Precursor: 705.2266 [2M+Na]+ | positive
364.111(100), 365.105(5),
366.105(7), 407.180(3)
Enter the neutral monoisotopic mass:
341.1198
Top-ranked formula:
C18H19N3O2S
Which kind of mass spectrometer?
Bruker timsTOF Pro 2
Collision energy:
40 eV
CCS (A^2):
259.6
